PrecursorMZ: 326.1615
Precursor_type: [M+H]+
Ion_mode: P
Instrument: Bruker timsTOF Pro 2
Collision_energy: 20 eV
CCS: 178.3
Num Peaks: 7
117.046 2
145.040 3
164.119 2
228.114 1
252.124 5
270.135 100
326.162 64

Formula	C17H19N5O2
Smiles	CCc1nc(C2CCCN(C(=O)c3ccc(C#N)c(C)n3)C2)no1
